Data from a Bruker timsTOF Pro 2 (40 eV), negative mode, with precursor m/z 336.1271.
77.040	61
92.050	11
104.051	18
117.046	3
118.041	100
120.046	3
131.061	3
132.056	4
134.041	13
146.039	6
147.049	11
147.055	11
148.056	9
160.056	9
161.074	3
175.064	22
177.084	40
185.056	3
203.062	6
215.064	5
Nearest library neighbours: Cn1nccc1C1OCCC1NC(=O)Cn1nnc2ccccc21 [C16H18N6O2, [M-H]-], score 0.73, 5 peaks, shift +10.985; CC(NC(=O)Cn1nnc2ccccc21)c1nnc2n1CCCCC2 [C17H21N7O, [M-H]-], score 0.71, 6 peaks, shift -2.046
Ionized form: [M-H]-
Write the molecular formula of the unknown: C18H16FN5O
Formula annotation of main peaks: 177.084 C10H10FN2-, 175.064 C8H7N4O-, 118.041 C6H4N3-
In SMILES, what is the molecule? O=C(Cn1nnc2ccccc21)NCCc1c[nH]c2ccc(F)cc12
